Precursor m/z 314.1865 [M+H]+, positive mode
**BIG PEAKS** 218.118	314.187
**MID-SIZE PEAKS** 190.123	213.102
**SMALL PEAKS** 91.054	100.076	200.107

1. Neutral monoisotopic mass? 313.1790
2. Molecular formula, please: C18H23N3O2
3. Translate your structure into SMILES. Cc1cc(C)n(Cc2ccc(C(=O)N3CCC(CO)C3)cc2)n1
4. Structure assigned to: (1-{4-[(3,5-dimethyl-1H-pyrazol-1-yl)methyl]benzoyl}pyrrolidin-3-yl)methanol
5. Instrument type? Orbitrap ID-X
6. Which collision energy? NCE 20%
